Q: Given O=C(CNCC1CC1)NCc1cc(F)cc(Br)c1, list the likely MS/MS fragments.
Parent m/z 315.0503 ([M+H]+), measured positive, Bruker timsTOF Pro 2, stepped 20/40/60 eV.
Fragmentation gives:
**high (above 30% of base peak)** 84.0817 [C5H10N+], 186.9561 [C7H5BrF+], 203.9824 [C7H8BrFN+], 261.0039 [C9H11BrFN2O+], 315.0507 [C13H17BrFN2O+]
**mid (5-30%)** 108.0377 [C7H5F+], 215.9825 [C8H8BrFN+], 273.0036 [C10H11BrFN2O+]
**low (below 5%)** 107.0299 [C7H4F+], 147.0612, 162.0855, 258.0283
CCS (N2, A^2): 173.0
